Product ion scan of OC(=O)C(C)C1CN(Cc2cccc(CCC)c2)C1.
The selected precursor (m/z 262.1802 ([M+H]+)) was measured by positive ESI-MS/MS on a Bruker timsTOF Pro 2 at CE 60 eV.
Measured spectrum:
MAJOR (30-100%)	77.0388 [C6H5+] 79.0545 [C6H7+] 91.0548 [C7H7+] 103.0551 [C8H7+] 104.0625 [C8H8+] 105.0707 [C8H9+]
MODERATE (5-30%)	78.0464 [C6H6+] 115.0546 [C9H7+] 117.0706 [C9H9+] 118.0783 [C9H10+] 133.1018 [C10H13+]
MINOR (0-5%)	65.0384 [C5H5+] 80.0497 [C5H6N+] 93.0705 [C7H9+]
